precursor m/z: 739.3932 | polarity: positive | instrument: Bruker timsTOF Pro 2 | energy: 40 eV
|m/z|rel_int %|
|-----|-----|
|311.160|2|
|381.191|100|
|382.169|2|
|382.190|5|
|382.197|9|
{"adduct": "[2M+Na]+", "formula": "C19H26N4O3", "fragments": "381.191 C19H26N4NaO3+"}
